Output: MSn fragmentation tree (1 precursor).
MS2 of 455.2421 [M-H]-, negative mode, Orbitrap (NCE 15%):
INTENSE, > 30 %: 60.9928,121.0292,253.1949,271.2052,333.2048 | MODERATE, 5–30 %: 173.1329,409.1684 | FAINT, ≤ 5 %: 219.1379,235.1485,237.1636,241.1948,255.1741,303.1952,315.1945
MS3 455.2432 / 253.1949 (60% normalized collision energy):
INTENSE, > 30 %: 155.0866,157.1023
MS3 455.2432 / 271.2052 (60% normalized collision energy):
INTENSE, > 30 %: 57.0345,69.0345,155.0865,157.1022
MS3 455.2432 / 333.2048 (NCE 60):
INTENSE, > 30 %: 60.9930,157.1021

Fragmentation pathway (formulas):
C27H35O6-, minus C8H10O6 gives C19H25-
C27H35O6-, minus C8H8O5 gives C19H27O-
C27H35O6-, minus C7H6O2 gives C20H29O4-
What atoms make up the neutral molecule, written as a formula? C27H36O6
Superclass/class: Prenol lipids / Diterpenoids
Output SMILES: C=C1C(O)C(OC(=O)c2ccccc2)C2C(C)(C(=O)O)CCCC2(C)C1CCC(C)=CCO
